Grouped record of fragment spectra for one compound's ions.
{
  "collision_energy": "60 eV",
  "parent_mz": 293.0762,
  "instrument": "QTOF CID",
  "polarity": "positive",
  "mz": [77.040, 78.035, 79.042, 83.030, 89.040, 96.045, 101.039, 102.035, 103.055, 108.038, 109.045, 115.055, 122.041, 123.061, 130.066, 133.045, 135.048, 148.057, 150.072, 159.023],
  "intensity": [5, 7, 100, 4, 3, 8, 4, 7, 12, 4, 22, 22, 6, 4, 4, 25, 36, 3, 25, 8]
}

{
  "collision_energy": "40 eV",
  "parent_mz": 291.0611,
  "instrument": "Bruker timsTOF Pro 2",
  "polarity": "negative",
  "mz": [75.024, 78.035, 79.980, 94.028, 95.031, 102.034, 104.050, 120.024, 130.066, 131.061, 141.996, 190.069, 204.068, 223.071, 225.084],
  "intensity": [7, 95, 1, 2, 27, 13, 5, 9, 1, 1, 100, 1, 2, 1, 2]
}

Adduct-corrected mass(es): 292.0689 from 293.0762 as [M+H]+; 292.0684 from 291.0611 as [M-H]-.
Question: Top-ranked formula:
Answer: C14H13FN2O2S
Question: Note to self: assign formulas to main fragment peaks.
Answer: from the [M+H]+ precursor, 150.072 C9H9FN+; 133.045 C9H6F+; 122.041 C7H5FN+; 109.045 C7H6F+; 103.055 C8H7+
Question: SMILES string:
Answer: O=S(=O)(NC1(c2ccccc2F)CC1)c1cccnc1
